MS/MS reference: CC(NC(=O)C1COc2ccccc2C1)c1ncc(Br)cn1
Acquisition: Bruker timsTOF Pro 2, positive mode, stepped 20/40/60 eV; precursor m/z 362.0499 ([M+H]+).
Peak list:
184.9715 (100) 201.9982 (60) 362.0505 (51) 105.0703 (46) 133.0652 (40) 344.0400 (9) 79.0553 (6) 103.0547 (6) 77.0397 (6) 106.0530 (3)
Ion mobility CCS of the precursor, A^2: 171.8
